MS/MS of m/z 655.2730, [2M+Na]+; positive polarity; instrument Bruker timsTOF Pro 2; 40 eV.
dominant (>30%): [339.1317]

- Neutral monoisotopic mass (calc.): 316.1423
- Molecular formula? C17H20N2O4
- Assign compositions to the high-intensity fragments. 339.1317 C17H20N2NaO4+
